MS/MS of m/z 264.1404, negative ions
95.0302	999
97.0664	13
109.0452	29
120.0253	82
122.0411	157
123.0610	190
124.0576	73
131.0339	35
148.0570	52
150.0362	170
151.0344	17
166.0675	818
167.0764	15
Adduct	[M-H]-
Neutral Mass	265.1478
Formula	C15H20FNO2
Precursor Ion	C15H19FNO2-
Fragments	166.0675 C9H9FNO-, 150.0362 C8H5FNO-, 95.0302 C6H4F-
Smiles	Fc1ccc(CNC(=O)CC2(O)CCCCC2)cc1
Instrument	Bruker timsTOF Pro 2
Collision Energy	40 eV
Ccs	165.2
